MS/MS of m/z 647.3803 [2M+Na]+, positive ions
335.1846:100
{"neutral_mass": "312.1950", "formula": "C18H24N4O", "fragments": "335.1846 C18H24N4NaO+", "rdbe": "9", "instrument": "Bruker timsTOF Pro 2", "collision_energy": "40 eV", "ccs": "263.2"}
